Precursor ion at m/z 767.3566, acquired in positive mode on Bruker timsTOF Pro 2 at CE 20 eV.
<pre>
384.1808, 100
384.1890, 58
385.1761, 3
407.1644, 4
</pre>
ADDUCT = [2M+H]+
FORMULA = C20H22FN5O2
